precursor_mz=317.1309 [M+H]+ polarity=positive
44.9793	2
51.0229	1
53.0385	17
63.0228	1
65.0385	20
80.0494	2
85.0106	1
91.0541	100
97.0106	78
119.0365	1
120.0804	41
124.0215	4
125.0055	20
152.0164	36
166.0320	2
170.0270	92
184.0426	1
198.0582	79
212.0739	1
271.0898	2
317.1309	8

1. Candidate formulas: C11H23Cl2FN4O (+1.0 ppm), C16H22ClFO3 (-1.7 ppm), C17H20N2O2S (-2.9 ppm), C17H17FN2O3 (+4.1 ppm), C14H22Cl2N4 (+4.7 ppm); 27 CHNOPSFCl formulas within 5 ppm
2. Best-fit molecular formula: C17H20N2O2S
3. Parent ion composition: C17H21N2O2S+
4. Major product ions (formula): 198.0582 C9H12NO2S+, 170.0270 C7H8NO2S+, 152.0164 C7H6NOS+, 125.0055 C6H5OS+, 124.0215 C6H6NS+, 120.0804 C8H10N+, 91.0541 C7H7+, 53.0385 C4H5+
5. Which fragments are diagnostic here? 91.0541 = benzyl/tropylium
6. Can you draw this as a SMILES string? CCOC(=O)c1c(N)sc2c1CCN(Cc1ccccc1)C2
7. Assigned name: Tinoridine
8. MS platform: Orbitrap ID-X, MSn scans merged into one pseudo-MS2
9. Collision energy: merged NCE 15/20/40/60
